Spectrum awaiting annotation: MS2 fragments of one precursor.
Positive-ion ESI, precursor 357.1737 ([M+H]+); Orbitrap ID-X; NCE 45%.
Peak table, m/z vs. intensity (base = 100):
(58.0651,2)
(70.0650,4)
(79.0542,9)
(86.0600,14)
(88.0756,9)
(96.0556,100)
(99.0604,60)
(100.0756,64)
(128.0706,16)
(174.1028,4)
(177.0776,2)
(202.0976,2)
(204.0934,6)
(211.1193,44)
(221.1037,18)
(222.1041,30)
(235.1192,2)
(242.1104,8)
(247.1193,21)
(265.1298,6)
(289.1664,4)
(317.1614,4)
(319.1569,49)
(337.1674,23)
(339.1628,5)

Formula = C16H22F2N4O3
Smiles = O=C(Nc1ccn(CC(=O)N2CCOCC2)n1)C1CCC(F)(F)CC1
